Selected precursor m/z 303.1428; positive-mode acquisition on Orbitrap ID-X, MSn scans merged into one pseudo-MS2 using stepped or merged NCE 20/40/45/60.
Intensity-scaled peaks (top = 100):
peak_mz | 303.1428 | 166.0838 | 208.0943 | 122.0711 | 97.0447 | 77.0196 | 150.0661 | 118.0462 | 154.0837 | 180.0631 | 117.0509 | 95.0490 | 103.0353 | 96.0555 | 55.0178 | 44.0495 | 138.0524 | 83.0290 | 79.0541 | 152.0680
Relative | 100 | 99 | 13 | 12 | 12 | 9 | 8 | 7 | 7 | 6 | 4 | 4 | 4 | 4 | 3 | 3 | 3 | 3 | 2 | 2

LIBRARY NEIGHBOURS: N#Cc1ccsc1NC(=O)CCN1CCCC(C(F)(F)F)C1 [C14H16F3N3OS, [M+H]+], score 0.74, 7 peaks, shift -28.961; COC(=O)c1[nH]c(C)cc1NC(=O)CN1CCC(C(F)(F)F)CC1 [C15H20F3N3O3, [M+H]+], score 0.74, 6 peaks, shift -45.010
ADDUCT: [M+H]+
FORMULA: C13H17F3N4O
GROUPS: amide, piperidine, trifluoromethyl
SMILES: O=C(C1CCc2nncn2C1)N1CCC(C(F)(F)F)CC1
